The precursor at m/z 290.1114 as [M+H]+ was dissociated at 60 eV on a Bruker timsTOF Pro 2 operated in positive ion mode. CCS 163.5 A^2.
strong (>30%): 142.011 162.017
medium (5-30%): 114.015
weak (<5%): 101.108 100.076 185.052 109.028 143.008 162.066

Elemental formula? C12H14F3N3O2. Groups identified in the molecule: amide; lactam; piperazine; trifluoromethyl. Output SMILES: CC1(C)C(=O)NCCN1C(=O)c1c[nH]c(C(F)(F)F)c1.
